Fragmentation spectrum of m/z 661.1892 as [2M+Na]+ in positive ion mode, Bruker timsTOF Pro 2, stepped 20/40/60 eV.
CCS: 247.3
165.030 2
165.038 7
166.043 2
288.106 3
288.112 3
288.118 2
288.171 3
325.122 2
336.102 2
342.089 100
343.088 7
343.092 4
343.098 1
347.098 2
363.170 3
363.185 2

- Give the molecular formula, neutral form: C15H17N3O3S
- What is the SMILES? CSc1ccc(C)c(C(=O)N2CCOCC2c2ncon2)c1
